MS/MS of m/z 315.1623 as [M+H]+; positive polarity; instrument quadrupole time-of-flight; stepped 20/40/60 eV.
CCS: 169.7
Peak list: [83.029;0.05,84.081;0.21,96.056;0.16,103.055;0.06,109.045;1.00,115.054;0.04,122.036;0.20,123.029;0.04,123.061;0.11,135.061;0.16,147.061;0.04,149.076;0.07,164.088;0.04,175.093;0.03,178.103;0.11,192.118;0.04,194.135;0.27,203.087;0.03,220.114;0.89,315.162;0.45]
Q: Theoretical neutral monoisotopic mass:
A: 314.1543
Q: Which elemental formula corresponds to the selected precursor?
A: C17H20FN4O+
Q: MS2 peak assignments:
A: 220.114 C13H15FNO+, 194.135 C12H17FN+, 135.061 C9H8F+, 123.061 C8H8F+, 122.036 C5H4N3O+, 109.045 C7H6F+, 96.056 C4H6N3+, 84.081 C5H10N+
Q: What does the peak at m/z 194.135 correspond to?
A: C12H17FN+
Q: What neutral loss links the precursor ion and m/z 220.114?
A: C4H5N3
Q: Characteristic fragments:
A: 109.045 = fluorobenzyl
Q: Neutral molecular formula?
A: C17H19FN4O
Q: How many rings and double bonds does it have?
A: 10
Q: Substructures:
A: urea, benzene ring, pyrrolidine, aryl fluoride
Q: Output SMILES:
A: C(c1ccc(F)cc1)C1(C)CCCN1C(=O)Nc1ccnnc1
